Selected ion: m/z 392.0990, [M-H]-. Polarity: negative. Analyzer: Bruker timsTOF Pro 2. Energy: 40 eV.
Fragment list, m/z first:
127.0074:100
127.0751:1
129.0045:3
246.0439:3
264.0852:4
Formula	C19H18ClF2N3O2
Fragments	264.0852 C14H12F2NO2-; 246.0439 C12H9ClN3O-
Smiles	O=C(Nc1ccc(Cl)cn1)c1ccccc1NC(=O)C1CCC(F)(F)CC1
